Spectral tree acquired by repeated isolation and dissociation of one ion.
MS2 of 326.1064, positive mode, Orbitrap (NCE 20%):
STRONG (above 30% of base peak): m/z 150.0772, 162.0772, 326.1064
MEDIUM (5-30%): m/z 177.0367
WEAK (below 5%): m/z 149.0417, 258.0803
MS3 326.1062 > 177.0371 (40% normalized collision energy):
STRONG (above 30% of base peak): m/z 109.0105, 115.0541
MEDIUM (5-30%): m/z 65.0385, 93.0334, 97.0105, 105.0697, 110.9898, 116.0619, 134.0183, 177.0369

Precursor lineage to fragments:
C16H16N5OS+ -(C6H7N5)-> C10H9OS+
{"adduct": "[M+H]+", "formula": "C16H15N5OS", "smiles": "Cn1cnc2c(NCC(c3ccsc3)c3ccco3)ncnc21"}
